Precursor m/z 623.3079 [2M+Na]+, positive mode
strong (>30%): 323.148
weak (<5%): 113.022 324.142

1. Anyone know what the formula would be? C16H20N4O2
2. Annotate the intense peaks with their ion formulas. 323.148 C16H20N4NaO2+
3. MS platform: Bruker timsTOF Pro 2
4. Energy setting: 60 eV
5. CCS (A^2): 247.1
